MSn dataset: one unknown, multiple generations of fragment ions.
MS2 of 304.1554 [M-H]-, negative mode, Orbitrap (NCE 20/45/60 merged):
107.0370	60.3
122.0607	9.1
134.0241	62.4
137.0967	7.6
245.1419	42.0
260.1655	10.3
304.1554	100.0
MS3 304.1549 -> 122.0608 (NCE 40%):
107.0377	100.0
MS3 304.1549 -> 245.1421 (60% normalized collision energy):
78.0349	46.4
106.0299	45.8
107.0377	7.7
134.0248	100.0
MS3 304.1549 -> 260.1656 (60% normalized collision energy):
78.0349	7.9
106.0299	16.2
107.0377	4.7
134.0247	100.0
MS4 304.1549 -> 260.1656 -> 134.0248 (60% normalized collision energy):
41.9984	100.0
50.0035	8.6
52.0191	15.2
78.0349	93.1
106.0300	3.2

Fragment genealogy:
C17H22NO4- -(C10H14O3)-> C7H8NO-
C17H22NO4- -(C2H3O2)-> C15H19NO2-
C17H22NO4- -(CO2)-> C16H22NO2- -(C9H18)-> C7H4NO2-
1. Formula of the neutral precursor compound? C17H23NO4
2. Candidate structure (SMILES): COc1ccc(NC(=O)C2CCC(C)(C(=O)O)C2(C)C)cc1
